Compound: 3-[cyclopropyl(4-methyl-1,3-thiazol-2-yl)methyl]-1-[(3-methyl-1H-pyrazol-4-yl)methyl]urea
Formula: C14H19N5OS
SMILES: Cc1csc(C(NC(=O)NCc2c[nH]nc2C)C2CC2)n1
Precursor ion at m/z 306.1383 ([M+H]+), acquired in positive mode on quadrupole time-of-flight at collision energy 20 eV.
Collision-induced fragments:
95.061 7 C5H7N2+
150.038 2 C8H8NS+
152.054 100 C8H10NS+
154.048 6
169.080 11 C8H13N2S+
195.059 10 C9H11N2OS+
212.085 18 C9H14N3OS+
CCS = 170.6
